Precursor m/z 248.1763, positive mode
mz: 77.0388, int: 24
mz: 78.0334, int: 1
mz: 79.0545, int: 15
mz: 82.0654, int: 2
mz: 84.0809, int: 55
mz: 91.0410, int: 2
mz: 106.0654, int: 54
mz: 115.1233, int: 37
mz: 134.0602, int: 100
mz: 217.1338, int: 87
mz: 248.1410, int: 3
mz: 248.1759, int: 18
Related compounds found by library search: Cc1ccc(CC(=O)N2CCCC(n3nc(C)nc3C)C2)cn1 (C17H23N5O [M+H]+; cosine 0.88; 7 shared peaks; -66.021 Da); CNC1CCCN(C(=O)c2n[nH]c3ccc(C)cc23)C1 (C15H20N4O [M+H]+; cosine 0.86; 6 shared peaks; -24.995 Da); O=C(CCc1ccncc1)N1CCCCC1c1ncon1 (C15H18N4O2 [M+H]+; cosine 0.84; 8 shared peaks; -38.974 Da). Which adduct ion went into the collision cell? [M+H]+. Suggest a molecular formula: C14H21N3O. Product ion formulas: 217.1338 C13H17N2O+; 134.0602 C8H8NO+; 115.1233 C6H15N2+; 106.0654 C7H8N+; 84.0809 C5H10N+; 79.0545 C6H7+; 77.0388 C6H5+. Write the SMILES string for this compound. CNCC1CCCN1C(=O)Cc1ccc(C)nc1. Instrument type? Bruker timsTOF Pro 2. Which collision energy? 20/40/60 eV combined. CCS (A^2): 161.4.
